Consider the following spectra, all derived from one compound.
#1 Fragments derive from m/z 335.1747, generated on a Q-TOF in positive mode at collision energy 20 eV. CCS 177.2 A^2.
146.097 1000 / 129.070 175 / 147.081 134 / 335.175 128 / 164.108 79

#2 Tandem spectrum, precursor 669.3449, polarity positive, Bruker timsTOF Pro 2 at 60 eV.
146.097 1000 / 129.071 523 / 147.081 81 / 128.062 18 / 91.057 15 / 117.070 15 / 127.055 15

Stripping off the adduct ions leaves 334.1674 from 335.1747 as [M+H]+, 334.1688 from 669.3449 as [2M+H]+.
1. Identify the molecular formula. C21H22N2O2
2. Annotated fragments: from the [2M+H]+ precursor, 147.081 C10H11O+; 146.097 C10H12N+; 129.071 C10H9+
3. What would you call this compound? 3-{1H,1aH,6H,6aH-cyclopropa[a]inden-1-yl}-1-[1-(2,3-dihydro-1-benzofuran-3-yl)ethyl]urea
4. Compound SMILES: CC(NC(=O)NC1C2Cc3ccccc3C21)C1COc2ccccc21
